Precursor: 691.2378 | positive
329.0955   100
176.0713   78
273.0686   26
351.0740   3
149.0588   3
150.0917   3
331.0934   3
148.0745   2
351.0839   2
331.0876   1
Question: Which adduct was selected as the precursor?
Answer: [2M+H]+
Question: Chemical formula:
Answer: C17H19N3O3S
Question: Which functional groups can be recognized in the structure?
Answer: amide, benzene ring, thiophene
Question: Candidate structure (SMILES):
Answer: N(C(=O)CC)c1cccc(C(=O)Nc2sc(C)c(C)c2C(N)=O)c1
Question: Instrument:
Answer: Bruker timsTOF Pro 2
Question: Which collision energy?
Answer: 60 eV
Question: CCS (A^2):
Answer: 253.9
